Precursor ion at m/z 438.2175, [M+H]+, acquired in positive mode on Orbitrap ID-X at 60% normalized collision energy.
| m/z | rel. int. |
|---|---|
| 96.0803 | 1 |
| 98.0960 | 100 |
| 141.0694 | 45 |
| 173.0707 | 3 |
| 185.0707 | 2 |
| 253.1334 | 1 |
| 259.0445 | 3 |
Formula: C28H27N3O2
Fragments: 173.0707 C10H9N2O+, 141.0694 C11H9+, 98.0960 C6H12N+
Smiles: O=C(Cc1cccc2ccccc12)N1CCC(Cn2nc(-c3ccccc3)ccc2=O)CC1
